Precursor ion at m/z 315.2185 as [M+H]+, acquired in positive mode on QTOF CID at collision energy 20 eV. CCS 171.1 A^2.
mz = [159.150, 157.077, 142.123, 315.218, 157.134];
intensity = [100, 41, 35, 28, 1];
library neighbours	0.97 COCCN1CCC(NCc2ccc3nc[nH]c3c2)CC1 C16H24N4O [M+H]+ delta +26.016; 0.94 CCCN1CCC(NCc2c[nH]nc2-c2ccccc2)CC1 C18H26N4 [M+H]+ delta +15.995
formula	C18H26N4O
fragments	159.150 C8H19N2O+; 157.077 C10H9N2+; 142.123 C8H16NO+
smiles	COCCN1CCC(NCc2c[nH]nc2-c2ccccc2)CC1
name	1-(2-methoxyethyl)-N-[(3-phenyl-1H-pyrazol-4-yl)methyl]piperidin-4-amine
